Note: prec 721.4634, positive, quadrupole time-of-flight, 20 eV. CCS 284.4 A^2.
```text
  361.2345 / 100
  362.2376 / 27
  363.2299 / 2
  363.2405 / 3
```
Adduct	[2M+H]+
Neutral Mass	360.2274
Formula	C18H28N6O2
